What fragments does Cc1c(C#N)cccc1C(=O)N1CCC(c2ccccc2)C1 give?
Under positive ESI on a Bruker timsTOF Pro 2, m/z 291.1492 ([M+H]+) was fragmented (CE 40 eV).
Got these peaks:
144.045 999
131.086 116
130.067 27
129.070 52
116.050 544
103.055 29
91.055 206
89.039 78
